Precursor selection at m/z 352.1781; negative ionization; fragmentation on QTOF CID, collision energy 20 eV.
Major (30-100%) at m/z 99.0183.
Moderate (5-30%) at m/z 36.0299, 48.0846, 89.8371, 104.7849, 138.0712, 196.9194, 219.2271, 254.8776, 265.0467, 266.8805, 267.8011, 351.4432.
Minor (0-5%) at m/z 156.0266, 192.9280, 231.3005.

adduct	[M-H]-
candidate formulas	C19H23N5O2 (+0.6 ppm), C14H23F4N5O (+4.3 ppm), C13H28ClN5O4 (+6.8 ppm), C14H21F2N9 (-9.7 ppm); 33 CHNOPSFCl formulas within 10 ppm
formula	C19H23N5O2
groups	amide; nitrile; urea; benzene ring; indole; piperidine
smiles	N#CCC1CCN(C(=O)C(Cc2c[nH]c3ccccc23)NC(N)=O)CC1
